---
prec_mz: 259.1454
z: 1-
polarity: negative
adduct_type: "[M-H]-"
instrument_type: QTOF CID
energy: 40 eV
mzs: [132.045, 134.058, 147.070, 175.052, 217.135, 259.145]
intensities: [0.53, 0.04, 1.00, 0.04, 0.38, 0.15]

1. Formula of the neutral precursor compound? C15H20N2O2
2. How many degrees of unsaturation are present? 7
3. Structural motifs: amide; benzene ring
4. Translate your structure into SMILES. CC(=O)Nc1ccc(CC(=O)NC2CCCC2)cc1
